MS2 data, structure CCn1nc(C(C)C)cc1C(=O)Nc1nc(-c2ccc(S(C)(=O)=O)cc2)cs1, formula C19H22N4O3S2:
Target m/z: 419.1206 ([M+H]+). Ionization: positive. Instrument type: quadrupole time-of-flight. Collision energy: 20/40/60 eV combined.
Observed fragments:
Dominant: 137.071,419.123
Intermediate: 97.077,139.124,165.103,202.020,281.006
Minor: 122.048,134.019,176.041,255.026,373.080
Ion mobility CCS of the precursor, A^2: 212.2
